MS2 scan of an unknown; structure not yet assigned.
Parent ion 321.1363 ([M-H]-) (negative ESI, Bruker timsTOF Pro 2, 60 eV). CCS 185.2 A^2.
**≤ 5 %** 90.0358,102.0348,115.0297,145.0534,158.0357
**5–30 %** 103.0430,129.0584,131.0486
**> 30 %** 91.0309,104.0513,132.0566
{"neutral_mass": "322.1430", "precursor_ion": "C18H17N4O2-", "fragments": "132.0566 C7H6N3-, 104.0513 C7H6N-, 103.0430 C7H5N-", "formula": "C18H18N4O2", "rdbe": "12", "groups": "amide, benzene ring, pyrazole", "smiles": "Cc1cccc(C(=O)NC(C)C(=O)Nc2ccc3c[nH]nc3c2)c1"}
